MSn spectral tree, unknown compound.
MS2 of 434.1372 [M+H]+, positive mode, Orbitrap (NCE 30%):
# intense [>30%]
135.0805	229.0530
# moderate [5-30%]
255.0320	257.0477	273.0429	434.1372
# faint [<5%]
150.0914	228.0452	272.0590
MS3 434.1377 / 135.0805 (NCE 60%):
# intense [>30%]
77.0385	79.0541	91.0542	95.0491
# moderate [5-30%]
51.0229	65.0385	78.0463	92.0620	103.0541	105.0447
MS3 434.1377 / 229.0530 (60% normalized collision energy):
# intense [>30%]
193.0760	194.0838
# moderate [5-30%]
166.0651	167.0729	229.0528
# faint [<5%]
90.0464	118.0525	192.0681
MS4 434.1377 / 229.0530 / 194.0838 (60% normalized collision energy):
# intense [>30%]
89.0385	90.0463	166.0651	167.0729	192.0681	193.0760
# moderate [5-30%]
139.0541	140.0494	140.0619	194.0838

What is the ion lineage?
C23H21ClN5O2+, minus C14H10ClN5O gives C9H11O+
Formula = C23H20ClN5O2
Smiles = COc1ccc(C(C)NC(=O)c2nnn(-c3ccc(Cl)cc3)c2-c2cccnc2)cc1
